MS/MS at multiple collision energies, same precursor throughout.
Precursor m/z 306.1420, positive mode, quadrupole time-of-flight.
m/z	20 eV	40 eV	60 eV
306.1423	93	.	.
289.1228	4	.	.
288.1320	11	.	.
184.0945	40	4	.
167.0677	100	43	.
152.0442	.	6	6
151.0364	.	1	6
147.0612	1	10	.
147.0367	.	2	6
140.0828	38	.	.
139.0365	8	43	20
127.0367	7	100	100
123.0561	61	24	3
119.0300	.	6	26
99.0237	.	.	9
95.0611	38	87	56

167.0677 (C10H9F2+) rules the low-energy spectrum, and 127.0367 (C7H5F2+) rules the high-energy one.
{"adduct": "[M+H]+", "fragments": "288.1320 C16H16F2N3+; 184.0945 C10H12F2N+; 167.0677 C10H9F2+; 140.0828 C6H10N3O+; 139.0365 C8H5F2+; 127.0367 C7H5F2+; 123.0561 C6H7N2O+", "formula": "C16H17F2N3O", "smiles": "Cc1cc(CC(=O)NCC2(c3ccc(F)cc3F)CC2)n[nH]1"}
